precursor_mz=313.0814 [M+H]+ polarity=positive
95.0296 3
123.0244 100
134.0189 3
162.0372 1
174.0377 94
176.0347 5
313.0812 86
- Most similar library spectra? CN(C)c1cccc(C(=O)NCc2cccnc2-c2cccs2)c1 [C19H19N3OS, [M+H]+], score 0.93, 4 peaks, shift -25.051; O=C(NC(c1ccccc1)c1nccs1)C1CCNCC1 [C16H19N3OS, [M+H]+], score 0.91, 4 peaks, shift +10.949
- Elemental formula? C17H13FN2OS
- What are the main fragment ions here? 174.0377 C10H8NS+, 123.0244 C7H4FO+
- Annotation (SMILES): O=C(NCc1nc(-c2ccccc2)cs1)c1ccc(F)cc1
- Which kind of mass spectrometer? Bruker timsTOF Pro 2
- Energy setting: 20 eV
- Collision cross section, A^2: 172.1
